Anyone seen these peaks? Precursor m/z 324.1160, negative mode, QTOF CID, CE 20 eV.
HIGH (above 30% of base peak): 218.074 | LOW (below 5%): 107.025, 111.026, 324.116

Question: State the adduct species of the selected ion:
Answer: [M-H]-
Question: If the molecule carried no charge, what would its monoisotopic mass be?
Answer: 325.1227
Question: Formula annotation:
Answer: C18H16FN3O2
Question: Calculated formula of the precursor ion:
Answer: C18H15FN3O2-
Question: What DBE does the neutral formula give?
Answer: 12
Question: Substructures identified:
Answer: amide; benzene ring; imidazole; aryl fluoride
Question: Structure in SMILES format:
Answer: O=C(Cn1ccnc1)NCc1ccccc1Oc1ccccc1F
Question: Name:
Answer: N-{[2-(2-fluorophenoxy)phenyl]methyl}-2-(1H-imidazol-1-yl)acetamide
